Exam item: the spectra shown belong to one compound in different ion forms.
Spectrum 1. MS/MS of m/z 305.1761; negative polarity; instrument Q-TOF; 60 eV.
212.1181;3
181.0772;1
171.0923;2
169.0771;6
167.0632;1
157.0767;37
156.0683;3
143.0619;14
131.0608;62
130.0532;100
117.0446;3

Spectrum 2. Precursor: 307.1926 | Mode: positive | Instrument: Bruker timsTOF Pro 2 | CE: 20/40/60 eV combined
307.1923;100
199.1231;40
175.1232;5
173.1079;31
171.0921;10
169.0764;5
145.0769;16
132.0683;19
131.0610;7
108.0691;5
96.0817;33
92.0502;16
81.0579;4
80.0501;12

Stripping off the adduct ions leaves 306.1834 from 305.1761 as [M-H]-, 306.1853 from 307.1926 as [M+H]+.
1. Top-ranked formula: C19H22N4
2. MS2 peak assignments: from the [M+H]+ precursor, 199.1231 C13H15N2+; 173.1079 C11H13N2+; 145.0769 C9H9N2+; 132.0683 C8H8N2+; 96.0817 C6H10N+
3. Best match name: 2-({1-[(pyridin-4-yl)methyl]piperidin-4-yl}methyl)-1H-1,3-benzodiazole
4. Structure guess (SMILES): c1ccc2[nH]c(CC3CCN(Cc4ccncc4)CC3)nc2c1
